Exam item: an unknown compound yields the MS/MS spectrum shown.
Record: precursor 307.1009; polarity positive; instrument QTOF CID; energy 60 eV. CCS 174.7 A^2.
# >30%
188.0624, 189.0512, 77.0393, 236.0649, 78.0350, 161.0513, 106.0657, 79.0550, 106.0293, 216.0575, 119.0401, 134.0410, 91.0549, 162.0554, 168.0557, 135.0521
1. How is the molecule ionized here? [M+H]+
2. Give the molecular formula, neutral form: C14H12F2N4O2
3. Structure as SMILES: CC1Oc2ccc(Nc3cc(C(F)F)ncn3)cc2NC1=O
